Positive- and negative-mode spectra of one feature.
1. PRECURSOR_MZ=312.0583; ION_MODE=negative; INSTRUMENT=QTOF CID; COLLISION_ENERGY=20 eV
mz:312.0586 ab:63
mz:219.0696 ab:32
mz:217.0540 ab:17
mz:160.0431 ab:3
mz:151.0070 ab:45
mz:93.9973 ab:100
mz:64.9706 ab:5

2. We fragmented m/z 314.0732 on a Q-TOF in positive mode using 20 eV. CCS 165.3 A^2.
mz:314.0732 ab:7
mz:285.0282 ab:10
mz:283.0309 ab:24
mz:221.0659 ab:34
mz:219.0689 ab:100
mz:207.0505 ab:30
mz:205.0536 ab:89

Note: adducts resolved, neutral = 313.0656 from 312.0583 as [M-H]-, 313.0659 from 314.0732 as [M+H]+.
Molecular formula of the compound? C13H16ClN3O2S
What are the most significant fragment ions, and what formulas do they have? from the [M+H]+ precursor, 283.0309 C12H12ClN2O2S+, 219.0689 C12H12ClN2+, 205.0536 C11H10ClN2+
Which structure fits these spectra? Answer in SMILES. CNS(=O)(=O)CC1CCCN1c1ccc(Cl)cc1C#N
